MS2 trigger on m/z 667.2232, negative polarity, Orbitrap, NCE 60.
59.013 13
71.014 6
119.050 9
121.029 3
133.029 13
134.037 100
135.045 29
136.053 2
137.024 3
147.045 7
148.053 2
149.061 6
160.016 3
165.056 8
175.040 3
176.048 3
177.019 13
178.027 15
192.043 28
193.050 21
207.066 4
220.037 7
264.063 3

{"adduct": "[M-H]-", "formula": "C31H40O16", "class": "Prenol lipids / Terpene glycosides", "smiles": "COc1ccc(C=CC(=O)OC2C(C)OC(OC3C=C(CO)C4C(OC5OC(CO)C(O)C(O)C5O)OC=CC34)C(O)C2O)cc1O", "name": "Scropheanoside I"}
